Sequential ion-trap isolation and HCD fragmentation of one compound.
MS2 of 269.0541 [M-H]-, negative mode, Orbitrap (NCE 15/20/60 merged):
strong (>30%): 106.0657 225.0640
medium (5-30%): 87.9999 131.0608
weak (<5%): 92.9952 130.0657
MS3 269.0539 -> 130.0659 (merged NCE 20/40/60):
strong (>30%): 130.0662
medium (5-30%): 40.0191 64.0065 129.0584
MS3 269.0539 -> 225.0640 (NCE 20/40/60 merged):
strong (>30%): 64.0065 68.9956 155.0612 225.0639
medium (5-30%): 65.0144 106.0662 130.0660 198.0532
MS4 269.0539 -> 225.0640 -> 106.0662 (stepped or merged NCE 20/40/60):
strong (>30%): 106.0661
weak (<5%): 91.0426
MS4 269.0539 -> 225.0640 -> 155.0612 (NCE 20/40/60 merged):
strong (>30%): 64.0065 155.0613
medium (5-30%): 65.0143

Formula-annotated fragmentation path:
C12H8F3N2O2- -(CO2)-> C11H8F3N2- -(CHF3)-> C10H7N2-
What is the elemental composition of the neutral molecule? C12H9F3N2O2. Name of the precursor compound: 1-(3-methylphenyl)-5-(trifluoromethyl)-1H-pyrazole-4-carboxylic acid. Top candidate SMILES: Cc1cccc(-n2ncc(C(=O)O)c2C(F)(F)F)c1.
